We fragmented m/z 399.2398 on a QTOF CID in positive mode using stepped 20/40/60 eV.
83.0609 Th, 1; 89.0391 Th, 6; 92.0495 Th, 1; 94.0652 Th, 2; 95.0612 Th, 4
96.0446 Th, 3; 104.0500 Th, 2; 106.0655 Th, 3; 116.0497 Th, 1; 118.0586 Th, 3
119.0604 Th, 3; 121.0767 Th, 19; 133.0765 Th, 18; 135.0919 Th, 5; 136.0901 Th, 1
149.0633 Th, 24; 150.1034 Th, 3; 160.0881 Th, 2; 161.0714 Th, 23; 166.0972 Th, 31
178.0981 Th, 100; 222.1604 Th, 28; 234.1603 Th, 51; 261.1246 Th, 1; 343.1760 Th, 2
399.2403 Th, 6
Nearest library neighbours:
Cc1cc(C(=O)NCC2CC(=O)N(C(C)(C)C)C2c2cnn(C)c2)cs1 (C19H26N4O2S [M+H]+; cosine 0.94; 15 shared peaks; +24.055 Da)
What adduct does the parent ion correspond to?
[M+H]+
Candidate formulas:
C22H30N4O3 (+1.8 ppm), C21H35ClN2O3 (-2.8 ppm), C12H34N10OS2 (-8.3 ppm), C22H35FO3S (+8.6 ppm), C14H31FN6O6 (+9.1 ppm); 60 CHNOPSFCl formulas within 10 ppm
Elemental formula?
C22H30N4O3
Assign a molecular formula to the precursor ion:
C22H31N4O3+
Assign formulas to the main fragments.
234.1603 C13H20N3O+; 178.0981 C9H12N3O+; 166.0972 C8H12N3O+
SMILES:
COCc1ccc(C(=O)NCC2CC(=O)N(C(C)(C)C)C2c2cnn(C)c2)cc1
